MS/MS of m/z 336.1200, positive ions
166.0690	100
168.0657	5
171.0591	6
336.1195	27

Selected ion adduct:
[M+H]+
Molecular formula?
C16H21N3OS2
Product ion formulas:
171.0591 C7H11N2OS+, 166.0690 C9H12NS+
Q: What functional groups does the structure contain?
amide; thiazole
Can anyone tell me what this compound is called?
N-[1-(4-methyl-1,3-thiazol-2-yl)cyclopentyl]-3-(4-methyl-1,3-thiazol-5-yl)propanamide
What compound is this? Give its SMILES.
Cc1csc(C2(NC(=O)CCc3scnc3C)CCCC2)n1
Instrument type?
Bruker timsTOF Pro 2
Energy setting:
20 eV
Collision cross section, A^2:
171.2
